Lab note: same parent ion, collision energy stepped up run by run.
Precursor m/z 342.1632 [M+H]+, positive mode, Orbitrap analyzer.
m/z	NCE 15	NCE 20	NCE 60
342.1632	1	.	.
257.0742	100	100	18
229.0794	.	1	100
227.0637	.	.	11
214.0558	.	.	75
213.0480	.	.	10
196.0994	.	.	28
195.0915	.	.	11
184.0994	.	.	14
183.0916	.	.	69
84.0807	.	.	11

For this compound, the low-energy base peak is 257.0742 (C14H13N2OS+) and the high-energy base peak is 229.0794 (C13H13N2S+).
Question: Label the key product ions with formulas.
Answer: 257.0742 C14H13N2OS+; 229.0794 C13H13N2S+; 227.0637 C13H11N2S+; 214.0558 C12H10N2S+; 213.0480 C12H9N2S+; 184.0994 C12H12N2+; 183.0916 C12H11N2+; 84.0807 C5H10N+
Question: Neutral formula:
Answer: C19H23N3OS
Question: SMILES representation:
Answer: Cc1ccc(-c2ccc(SCC(=O)N3CCCCC3)nn2)c(C)c1
